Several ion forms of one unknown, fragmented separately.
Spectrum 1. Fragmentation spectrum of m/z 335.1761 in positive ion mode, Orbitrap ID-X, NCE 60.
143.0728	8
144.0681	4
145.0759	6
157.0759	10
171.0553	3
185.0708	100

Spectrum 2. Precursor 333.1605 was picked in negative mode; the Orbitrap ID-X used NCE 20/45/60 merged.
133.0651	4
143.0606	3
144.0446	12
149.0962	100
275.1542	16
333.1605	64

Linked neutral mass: 334.1688 from 335.1761 as [M+H]+, 334.1678 from 333.1605 as [M-H]-
Q: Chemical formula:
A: C21H22N2O2
Q: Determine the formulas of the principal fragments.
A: from the [M+H]+ precursor, 185.0708 C11H9N2O+, 157.0759 C10H9N2+, 145.0759 C9H9N2+, 144.0681 C9H8N2+, 143.0728 C10H9N+
Q: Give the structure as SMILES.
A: CC(C)(C)c1ccc(OCC(=O)Nc2cccc3ncccc23)cc1
